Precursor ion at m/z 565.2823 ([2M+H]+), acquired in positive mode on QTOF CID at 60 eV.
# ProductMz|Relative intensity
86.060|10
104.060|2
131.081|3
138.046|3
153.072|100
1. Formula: C14H19FN2O3
2. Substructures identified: amide; alcohol; methoxy; secondary amine; benzene ring; pyrrolidine; aryl fluoride
3. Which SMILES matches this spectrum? COc1ccc(F)cc1C(C)NC(=O)C1CC(O)CN1
